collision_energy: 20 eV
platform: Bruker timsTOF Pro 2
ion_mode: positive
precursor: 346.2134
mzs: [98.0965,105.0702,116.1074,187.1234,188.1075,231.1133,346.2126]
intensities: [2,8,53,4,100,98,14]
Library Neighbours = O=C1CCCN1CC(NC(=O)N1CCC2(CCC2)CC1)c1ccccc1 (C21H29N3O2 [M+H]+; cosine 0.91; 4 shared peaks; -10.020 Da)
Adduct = [M+H]+
Formula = C19H27N3O3
Precursor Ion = C19H28N3O3+
Fragments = 231.1133 C13H15N2O2+, 188.1075 C12H14NO+, 187.1234 C12H15N2+, 116.1074 C6H14NO+, 105.0702 C8H9+
Name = 2,6-dimethyl-N-({2-[(2-oxopyrrolidin-1-yl)methyl]phenyl}methyl)morpholine-4-carboxamide
Smiles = CC1CN(C(=O)NCc2ccccc2CN2CCCC2=O)CC(C)O1
